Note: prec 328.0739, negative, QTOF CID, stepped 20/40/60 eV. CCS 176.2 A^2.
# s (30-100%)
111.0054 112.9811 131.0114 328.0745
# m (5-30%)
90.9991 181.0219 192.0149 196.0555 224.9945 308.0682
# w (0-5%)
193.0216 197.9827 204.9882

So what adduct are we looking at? [M-H]-. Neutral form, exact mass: 329.0810. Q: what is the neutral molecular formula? C14H14F3N3OS. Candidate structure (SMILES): CC(C)(C)c1nnc(CNC(=O)c2ccc(F)c(F)c2F)s1.
